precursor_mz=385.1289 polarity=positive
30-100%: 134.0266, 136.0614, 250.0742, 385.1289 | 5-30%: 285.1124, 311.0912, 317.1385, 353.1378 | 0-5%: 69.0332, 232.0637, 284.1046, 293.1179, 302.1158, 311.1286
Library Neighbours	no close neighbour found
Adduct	[M+H]+
Formula	C14H20N6O5S
Precursor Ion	C14H21N6O5S+
Fragments	353.1378 C14H21N6O3S+, 311.1286 C12H19N6O2S+, 250.0742 C9H16NO5S+, 232.0637 C9H14NO4S+, 136.0614 C5H6N5+, 134.0266 C4H8NO2S+, 69.0332 C4H5O+
Diagnostic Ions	136.0614 = protonated adenine
Class	Nucleosides, nucleotides, and analogues > 5-deoxyribonucleosides > 5-deoxy-5-thionucleosides
Smiles	Nc1ncnc2c1ncn2C1OC(CSCCC(N)C(=O)O)C(O)C1O
Name	S-adenosylhomocysteine
Instrument	Orbitrap ID-X
Collision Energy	NCE 15
